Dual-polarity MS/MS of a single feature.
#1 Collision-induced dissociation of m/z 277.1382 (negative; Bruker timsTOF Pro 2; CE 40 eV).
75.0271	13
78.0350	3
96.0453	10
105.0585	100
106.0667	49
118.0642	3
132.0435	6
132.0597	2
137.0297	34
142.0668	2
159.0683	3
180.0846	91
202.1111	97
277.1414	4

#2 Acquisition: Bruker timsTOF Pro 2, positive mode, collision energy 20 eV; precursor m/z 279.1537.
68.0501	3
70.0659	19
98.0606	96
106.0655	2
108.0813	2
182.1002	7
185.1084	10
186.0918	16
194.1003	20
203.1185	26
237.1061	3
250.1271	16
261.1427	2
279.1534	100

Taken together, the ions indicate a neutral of 278.1455 from 277.1382 as [M-H]-, 278.1464 from 279.1537 as [M+H]+.
1. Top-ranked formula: C15H22N2OS
2. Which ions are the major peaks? from the [M+H]+ precursor, 250.1271 C14H20NOS+, 203.1185 C12H15N2O+, 194.1003 C11H16NS+, 98.0606 C5H8NO+, 70.0659 C4H8N+
3. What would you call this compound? N-{3-[(propan-2-ylsulfanyl)methyl]phenyl}pyrrolidine-3-carboxamide
4. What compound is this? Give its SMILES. CC(C)SCc1cccc(NC(=O)C2CCNC2)c1
